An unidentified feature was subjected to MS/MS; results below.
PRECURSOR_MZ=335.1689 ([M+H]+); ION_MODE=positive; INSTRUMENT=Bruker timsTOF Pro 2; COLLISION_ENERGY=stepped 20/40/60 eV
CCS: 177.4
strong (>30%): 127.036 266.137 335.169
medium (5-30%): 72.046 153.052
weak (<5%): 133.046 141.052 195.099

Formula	C17H20F2N4O
Smiles	O=C(CCn1ccnn1)NCC1(c2c(F)cccc2F)CCCC1
